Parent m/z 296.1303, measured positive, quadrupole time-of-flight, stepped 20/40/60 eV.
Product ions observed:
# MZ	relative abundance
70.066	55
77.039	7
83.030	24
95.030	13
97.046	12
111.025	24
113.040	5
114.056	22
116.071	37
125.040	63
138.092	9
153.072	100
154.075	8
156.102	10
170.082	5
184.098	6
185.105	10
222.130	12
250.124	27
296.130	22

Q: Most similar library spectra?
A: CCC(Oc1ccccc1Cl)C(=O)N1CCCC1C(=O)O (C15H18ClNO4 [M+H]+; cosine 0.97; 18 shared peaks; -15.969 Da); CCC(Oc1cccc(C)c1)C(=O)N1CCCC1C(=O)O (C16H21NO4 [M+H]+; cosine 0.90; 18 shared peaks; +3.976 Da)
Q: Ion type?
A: [M+H]+
Q: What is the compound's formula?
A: C15H18FNO4
Q: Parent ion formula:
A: C15H19FNO4+
Q: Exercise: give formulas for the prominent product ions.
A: 153.072 C9H10FO+; 125.040 C7H6FO+; 70.066 C4H8N+
Q: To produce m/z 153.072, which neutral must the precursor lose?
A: C6H9NO3
Q: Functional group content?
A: carboxylic acid; amide; benzene ring; pyrrolidine; aryl fluoride
Q: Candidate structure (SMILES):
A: CCC(Oc1ccccc1F)C(=O)N1CCCC1C(=O)O
Q: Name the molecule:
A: 1-[2-(2-fluorophenoxy)butanoyl]pyrrolidine-2-carboxylic acid
